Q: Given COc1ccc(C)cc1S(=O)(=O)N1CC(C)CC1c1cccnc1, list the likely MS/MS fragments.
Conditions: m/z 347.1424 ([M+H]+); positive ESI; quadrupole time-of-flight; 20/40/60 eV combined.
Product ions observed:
77.0391 | 3 (C6H5+); 91.0548 | 11 (C7H7+); 93.0578 | 9 (C6H7N+); 93.0703 | 4 (C7H9+); 105.0452 | 6 (C6H5N2+); 117.0578 | 5 (C8H7N+); 118.0652 | 3 (C8H8N+); 119.0608 | 38 (C7H7N2+); 120.0683 | 29 (C7H8N2+); 130.0657 | 6 (C9H8N+); 131.0728 | 6 (C9H9N+); 132.0797 | 5 (C9H10N+); 133.0881 | 3; 134.0964 | 3 (C9H12N+); 137.0601 | 3; 144.0809 | 4 (C10H10N+); 146.0959 | 13 (C10H12N+); 161.1078 | 12 (C10H13N2+); 185.0271 | 7 (C8H9O3S+); 347.1438 | 100 (C18H23N2O3S+)
Ion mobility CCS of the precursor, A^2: 183.1
